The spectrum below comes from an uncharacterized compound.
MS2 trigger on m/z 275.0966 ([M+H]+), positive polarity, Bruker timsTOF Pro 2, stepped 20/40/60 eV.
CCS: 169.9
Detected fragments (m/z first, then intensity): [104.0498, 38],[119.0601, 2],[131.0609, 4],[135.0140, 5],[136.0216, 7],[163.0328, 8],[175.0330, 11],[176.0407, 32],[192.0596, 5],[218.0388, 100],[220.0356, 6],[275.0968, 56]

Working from [M+H]+: M = 275.0966 - 1.0073 = 274.0893 Da.
A 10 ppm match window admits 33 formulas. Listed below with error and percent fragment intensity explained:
C13H14N4OS +1.8 ppm, 96%
C12H16ClFN2O2 +3.2 ppm, 89%
C11H16FN2O3P +3.9 ppm, 86%
Most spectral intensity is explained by C13H14N4OS; it sits at +1.8 ppm with RDBE 9.
Identify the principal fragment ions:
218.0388 C10H8N3OS+, loss of C3H7N
192.0596 C9H10N3S+, loss of C4H5NO
176.0407 C9H8N2S+, loss of C4H7N2O
175.0330 C9H7N2S+, loss of C4H8N2O
163.0328 C8H7N2S+, loss of C5H8N2O
Confirmed: O=C(NCc1nc(-c2ccncc2)cs1)NC1CC1 (C13H14N4OS).
